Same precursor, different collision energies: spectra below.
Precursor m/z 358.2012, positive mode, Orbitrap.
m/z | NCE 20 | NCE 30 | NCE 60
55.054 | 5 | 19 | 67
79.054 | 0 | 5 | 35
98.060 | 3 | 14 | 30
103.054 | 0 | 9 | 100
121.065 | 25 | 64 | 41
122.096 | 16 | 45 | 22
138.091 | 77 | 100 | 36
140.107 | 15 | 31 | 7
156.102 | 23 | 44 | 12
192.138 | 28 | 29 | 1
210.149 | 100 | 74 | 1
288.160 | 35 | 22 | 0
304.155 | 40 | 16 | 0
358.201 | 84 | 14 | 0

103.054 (C8H7+) becomes the base peak at high energy, while 210.149 (C12H20NO2+) holds that role at low energy.
1. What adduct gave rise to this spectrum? [M]+
2. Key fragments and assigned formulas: 304.155 C17H22NO4+; 288.160 C17H22NO3+; 210.149 C12H20NO2+; 192.138 C12H18NO+; 156.102 C8H14NO2+; 140.107 C8H14NO+; 138.091 C8H12NO+; 122.096 C8H12N+
3. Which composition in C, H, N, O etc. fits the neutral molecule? C21H28NO4+
4. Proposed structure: C1C(OC(=O)C(CO)c2ccccc2)CC2C3OC3C1[N+]2(C)CC1CC1
5. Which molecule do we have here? cimetropium
